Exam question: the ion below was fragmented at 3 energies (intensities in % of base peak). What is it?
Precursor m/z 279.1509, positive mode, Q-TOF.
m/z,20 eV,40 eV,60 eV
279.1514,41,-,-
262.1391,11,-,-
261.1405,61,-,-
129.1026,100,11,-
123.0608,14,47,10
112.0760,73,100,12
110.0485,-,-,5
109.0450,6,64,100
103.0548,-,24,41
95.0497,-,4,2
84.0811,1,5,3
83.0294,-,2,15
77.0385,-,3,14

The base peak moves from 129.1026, C6H13N2O+, at the lowest energy to 109.0450, C7H6F+, at the highest.
ADDUCT: [M+H]+
FRAGMENTS: 261.1405 C15H18FN2O+, 129.1026 C6H13N2O+, 123.0608 C8H8F+, 112.0760 C6H10NO+, 109.0450 C7H6F+, 103.0548 C8H7+, 77.0385 C6H5+
FORMULA: C15H19FN2O2
SMILES: CC1(CNC(=O)CCc2ccc(F)cc2)CCC(=O)N1
